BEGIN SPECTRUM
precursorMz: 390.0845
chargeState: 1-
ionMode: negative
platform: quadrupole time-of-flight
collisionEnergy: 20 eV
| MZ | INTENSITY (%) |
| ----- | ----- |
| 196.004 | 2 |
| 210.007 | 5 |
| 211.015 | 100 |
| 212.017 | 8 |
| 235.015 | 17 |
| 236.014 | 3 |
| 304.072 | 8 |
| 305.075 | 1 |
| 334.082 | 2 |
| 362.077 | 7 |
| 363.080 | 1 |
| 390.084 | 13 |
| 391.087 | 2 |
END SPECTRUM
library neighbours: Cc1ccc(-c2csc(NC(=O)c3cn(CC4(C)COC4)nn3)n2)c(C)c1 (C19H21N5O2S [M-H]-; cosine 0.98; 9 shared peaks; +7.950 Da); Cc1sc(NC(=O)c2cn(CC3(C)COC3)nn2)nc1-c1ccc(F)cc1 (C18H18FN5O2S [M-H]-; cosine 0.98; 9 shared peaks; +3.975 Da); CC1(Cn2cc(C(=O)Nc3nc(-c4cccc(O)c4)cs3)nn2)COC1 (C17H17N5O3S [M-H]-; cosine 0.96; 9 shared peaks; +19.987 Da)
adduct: [M-H]-
neutral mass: 391.0915
candidate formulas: C17H15F2N5O2S (+0.8 ppm), C14H22ClN5O2S2 (+3.7 ppm), C16H14F5N3O3 (-9.6 ppm); 159 CHNOPSFCl formulas within 10 ppm
formula: C17H15F2N5O2S
smiles: CC1(Cn2cc(C(=O)Nc3nc(-c4ccc(F)c(F)c4)cs3)nn2)COC1
name: N-[4-(3,4-difluorophenyl)-1,3-thiazol-2-yl]-1-[(3-methyloxetan-3-yl)methyl]-1H-1,2,3-triazole-4-carboxamide
